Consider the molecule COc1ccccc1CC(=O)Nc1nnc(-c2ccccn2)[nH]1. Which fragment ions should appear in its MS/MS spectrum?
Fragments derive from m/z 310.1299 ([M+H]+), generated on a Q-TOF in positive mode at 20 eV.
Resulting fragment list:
HIGH (> 30 %) at m/z 162.078,310.131.
MID (5–30 %) at m/z 121.065,181.135.
LOW (≤ 5 %) at m/z 292.119.
CCS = 175.5
